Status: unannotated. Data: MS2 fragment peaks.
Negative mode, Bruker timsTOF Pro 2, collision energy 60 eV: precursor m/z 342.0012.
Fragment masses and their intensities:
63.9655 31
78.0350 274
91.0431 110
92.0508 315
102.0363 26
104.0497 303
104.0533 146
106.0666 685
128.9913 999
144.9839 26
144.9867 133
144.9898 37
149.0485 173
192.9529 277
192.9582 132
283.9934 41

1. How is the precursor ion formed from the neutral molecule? [M-H]-
2. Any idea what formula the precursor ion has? C14H10ClFNO4S-
3. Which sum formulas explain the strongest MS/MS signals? 283.9934 C12H8ClFNO2S-; 192.9529 C6H3ClFO2S-; 149.0485 C8H7NO2-; 128.9913 C6H3ClF-; 106.0666 C7H8N-; 104.0497 C7H6N-; 92.0508 C6H6N-; 91.0431 C6H5N-
4. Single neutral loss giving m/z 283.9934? C2H2O2
5. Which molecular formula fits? C14H11ClFNO4S
6. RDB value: 9
7. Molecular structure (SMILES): O=C(O)Cc1ccc(NS(=O)(=O)c2cc(F)cc(Cl)c2)cc1
8. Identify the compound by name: 2-[4-(3-chloro-5-fluorobenzenesulfonamido)phenyl]acetic acid
